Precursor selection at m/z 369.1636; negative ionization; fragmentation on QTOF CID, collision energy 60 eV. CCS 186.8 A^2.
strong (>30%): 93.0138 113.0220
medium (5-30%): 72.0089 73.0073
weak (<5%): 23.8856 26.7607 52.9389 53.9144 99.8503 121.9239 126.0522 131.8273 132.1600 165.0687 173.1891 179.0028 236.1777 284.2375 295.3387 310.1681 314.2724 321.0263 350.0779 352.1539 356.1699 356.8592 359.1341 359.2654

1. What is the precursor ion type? [M+HCOO]-
2. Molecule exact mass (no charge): 324.1649
3. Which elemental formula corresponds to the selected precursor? C18H23F2N2O4-
4. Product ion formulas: 113.0220 C6H3F2-, 93.0138 C6H2F-, 73.0073 C6H-
5. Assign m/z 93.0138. C6H2F-
6. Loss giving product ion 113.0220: C12H20N2O4
7. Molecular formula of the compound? C17H22F2N2O2
8. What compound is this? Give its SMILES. CCCC(NC(=O)NC1C=CC(CO)C1)c1ccc(F)cc1F
